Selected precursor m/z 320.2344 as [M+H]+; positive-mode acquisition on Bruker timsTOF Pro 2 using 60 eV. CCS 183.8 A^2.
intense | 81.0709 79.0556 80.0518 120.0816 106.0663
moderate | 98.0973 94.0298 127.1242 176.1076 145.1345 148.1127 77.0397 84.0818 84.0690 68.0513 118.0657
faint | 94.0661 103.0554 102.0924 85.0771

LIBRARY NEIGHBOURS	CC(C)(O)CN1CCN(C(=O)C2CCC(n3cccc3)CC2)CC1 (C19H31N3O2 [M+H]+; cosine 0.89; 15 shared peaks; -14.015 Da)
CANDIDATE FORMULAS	C15H30FN3O3 (0.0 ppm), C16H34NO3P (-1.6 ppm), C18H29N3O2 (+3.6 ppm); 10 CHNOPSFCl formulas within 10 ppm
FORMULA	C18H29N3O2
FRAGMENTS	120.0816 C8H10N+, 106.0663 C7H8N+, 81.0709 C6H9+, 80.0518 C5H6N+, 79.0556 C6H7+
NAME	1-{4-[4-(1H-pyrrol-1-yl)cyclohexanecarbonyl]piperazin-1-yl}propan-2-ol
SMILES	CC(O)CN1CCN(C(=O)C2CCC(n3cccc3)CC2)CC1
